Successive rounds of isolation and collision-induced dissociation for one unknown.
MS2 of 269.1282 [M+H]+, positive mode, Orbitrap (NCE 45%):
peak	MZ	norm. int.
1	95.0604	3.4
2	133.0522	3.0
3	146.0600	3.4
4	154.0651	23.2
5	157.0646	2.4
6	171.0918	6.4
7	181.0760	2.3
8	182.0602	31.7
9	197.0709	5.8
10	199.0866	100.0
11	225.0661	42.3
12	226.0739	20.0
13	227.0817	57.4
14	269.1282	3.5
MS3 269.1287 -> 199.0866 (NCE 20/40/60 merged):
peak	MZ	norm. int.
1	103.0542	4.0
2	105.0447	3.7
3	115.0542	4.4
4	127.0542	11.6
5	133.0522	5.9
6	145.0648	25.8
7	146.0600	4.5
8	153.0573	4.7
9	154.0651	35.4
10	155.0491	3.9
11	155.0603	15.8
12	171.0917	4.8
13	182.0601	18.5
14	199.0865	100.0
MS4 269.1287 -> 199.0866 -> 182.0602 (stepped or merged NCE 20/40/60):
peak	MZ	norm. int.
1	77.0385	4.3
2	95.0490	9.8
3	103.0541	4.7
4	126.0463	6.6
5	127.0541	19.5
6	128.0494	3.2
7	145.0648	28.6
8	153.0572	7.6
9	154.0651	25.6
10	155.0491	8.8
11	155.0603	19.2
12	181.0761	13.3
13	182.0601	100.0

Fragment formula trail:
C16H17N2O2+ -(C4H6O)-> C12H11N2O+ -(H3N)-> C12H8NO+
{"formula": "C16H16N2O2", "smiles": "CC(C)Oc1ccccc1-c1cnc2c(c1)CC(=O)N2"}
